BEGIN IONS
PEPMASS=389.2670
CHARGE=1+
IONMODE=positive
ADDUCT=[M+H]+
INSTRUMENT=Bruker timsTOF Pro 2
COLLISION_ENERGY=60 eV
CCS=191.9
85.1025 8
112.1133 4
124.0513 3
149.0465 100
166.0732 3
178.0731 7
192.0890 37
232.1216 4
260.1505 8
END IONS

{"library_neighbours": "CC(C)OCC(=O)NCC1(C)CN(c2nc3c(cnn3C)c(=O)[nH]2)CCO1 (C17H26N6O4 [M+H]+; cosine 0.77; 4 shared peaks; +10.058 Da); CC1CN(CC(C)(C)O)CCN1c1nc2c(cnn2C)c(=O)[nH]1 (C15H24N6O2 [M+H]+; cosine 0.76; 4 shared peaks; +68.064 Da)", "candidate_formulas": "C17H33FN6O3 (-0.2 ppm), C12H34ClFN10O (+2.0 ppm), C20H32N6O2 (+2.7 ppm); 32 CHNOPSFCl formulas within 10 ppm", "formula": "C20H32N6O2", "rdbe": "8", "smiles": "CC(NC(=O)C(C)(C)C(C)C)C1CCCN(c2nc3c(cnn3C)c(=O)[nH]2)C1"}
